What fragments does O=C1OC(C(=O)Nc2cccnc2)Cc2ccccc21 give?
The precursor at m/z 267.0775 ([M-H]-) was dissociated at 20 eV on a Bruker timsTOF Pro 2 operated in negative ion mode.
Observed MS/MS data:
93.046 (5, C5H5N2-), 103.055 (3, C8H7-), 119.026 (3, C6H3N2O-), 145.040 (5, C8H5N2O-), 195.092 (4, C13H11N2-), 205.077 (4, C14H9N2-), 223.088 (100, C14H11N2O-)
Ion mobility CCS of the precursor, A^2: 159.7
